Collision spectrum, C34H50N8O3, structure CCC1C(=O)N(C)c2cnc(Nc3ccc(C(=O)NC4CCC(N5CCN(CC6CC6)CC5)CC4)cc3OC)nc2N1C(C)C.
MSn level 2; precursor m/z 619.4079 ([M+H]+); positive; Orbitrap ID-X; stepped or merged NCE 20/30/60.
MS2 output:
619.4073;366 <C34H51N8O3+>, 479.2760;999 <C26H35N6O3+>, 437.2304;65 <C23H29N6O3+>, 382.1875;219 <C20H24N5O3+>, 357.1667;111 <C17H21N6O3+>
356.2079;86 <C19H26N5O2+>, 354.1922;75 <C19H24N5O2+>, 340.1406;153 <C17H18N5O3+>, 325.1420;148, 314.1611;749 <C16H20N5O2+>
312.1455;190 <C16H18N5O2+>, 297.1221;107, 284.1142;76 <C14H14N5O2+>, 283.1076;63, 282.1349;566 <C15H16N5O+>
270.0983;88 <C13H12N5O2+>, 141.1383;83 <C8H17N2+>, 87.0914;43 <C4H11N2+>, 81.0695;355 <C6H9+>, 79.0539;85 <C6H7+>
